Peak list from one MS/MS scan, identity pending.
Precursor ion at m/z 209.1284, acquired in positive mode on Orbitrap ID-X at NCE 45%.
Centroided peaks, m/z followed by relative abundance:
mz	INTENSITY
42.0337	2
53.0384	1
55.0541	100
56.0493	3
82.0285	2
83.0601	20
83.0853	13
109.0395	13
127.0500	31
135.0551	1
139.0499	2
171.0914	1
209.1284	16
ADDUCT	[M+H]+
NEUTRAL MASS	208.1212
PRECURSOR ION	C11H17N2O2+
FRAGMENTS	127.0500 C5H7N2O2+, 83.0601 C4H7N2+, 55.0541 C4H7+
FORMULA	C11H16N2O2
RDBE	5
GROUPS	carboxylic acid, pyrazole
SMILES	Cn1cc(C(=O)O)c(C2CCCCC2)n1
NAME	3-cyclohexyl-1-methyl-1H-pyrazole-4-carboxylic acid
